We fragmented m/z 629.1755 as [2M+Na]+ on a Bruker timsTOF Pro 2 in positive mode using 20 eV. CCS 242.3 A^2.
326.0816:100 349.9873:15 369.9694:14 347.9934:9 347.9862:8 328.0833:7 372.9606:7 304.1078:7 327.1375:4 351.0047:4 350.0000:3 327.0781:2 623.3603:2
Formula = C13H18FNO4S
Precursor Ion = C26H36F2N2NaO8S2+
